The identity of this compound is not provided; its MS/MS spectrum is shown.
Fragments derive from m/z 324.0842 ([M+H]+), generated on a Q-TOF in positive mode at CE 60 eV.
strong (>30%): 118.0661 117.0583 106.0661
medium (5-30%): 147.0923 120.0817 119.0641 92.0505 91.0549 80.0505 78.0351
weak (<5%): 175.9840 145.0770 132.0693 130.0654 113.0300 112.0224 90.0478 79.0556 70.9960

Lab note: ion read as [M+H]+, so M = 324.0842 - 1.0073 = 323.0769 Da.
My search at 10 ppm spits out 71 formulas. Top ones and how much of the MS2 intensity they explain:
C8H14ClF4N5O2 -0.9 ppm, 100%
C12H11F2N7S +1.4 ppm, 100%
C9H12F3N7OS -2.1 ppm, 100%
C14H17N3O2S2 +2.2 ppm, 100%
C11H13ClF3N5O +2.6 ppm, 100%
Fragment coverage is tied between C14H17N3O2S2 and C12H11F2N7S; the assignment is C14H17N3O2S2 (+2.2 ppm, RDBE 8).
Reading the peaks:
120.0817 C8H10N+, loss of C6H8N2O2S2
118.0661 C8H8N+, loss of C6H10N2O2S2
117.0583 C8H7N+, loss of C6H11N2O2S2
106.0661 C7H8N+, loss of C7H10N2O2S2
78.0351 C5H4N+, loss of C9H14N2O2S2
Possible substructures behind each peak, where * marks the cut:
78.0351 *c1ccccn1
It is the C14H17N3O2S2 compound drawn as Cc1nc(C)c(S(=O)(=O)N2CCC(c3ccccn3)C2)s1.
